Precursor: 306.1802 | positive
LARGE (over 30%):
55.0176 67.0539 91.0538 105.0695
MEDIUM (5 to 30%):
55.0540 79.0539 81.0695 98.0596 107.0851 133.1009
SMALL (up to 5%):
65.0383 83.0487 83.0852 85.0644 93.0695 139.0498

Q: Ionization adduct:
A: [M+H]+
Q: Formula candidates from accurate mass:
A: C9H20FN9O2 (+1.7 ppm), C16H26ClF2N (+2.4 ppm), C14H25F2N3S (-2.6 ppm), C16H23N3O3 (-3.3 ppm); 8 CHNOPSFCl formulas within 5 ppm
Q: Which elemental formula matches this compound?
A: C16H23N3O3
Q: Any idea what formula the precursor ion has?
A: C16H24N3O3+
Q: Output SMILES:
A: O=C(NCCn1ccc(=O)[nH]c1=O)C1CC1C1CCCCC1
Q: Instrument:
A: Orbitrap ID-X
Q: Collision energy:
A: 60% (normalized)
